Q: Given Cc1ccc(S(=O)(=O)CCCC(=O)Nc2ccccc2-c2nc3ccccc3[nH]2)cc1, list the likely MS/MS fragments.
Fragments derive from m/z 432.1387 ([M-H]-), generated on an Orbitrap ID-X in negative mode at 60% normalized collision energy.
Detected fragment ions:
63.962 115 O2S- / 91.055 51 C7H7- / 155.016 280 C7H7O2S- / 208.087 999
